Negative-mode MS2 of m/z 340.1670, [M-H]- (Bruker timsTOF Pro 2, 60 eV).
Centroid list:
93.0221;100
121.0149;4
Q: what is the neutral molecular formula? C19H23N3O3. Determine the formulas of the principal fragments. 121.0149 C6H3NO2-, 93.0221 C5H3NO-. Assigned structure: Cc1ccc(C(CN2CCOCC2)NC(=O)c2cccnc2O)cc1.
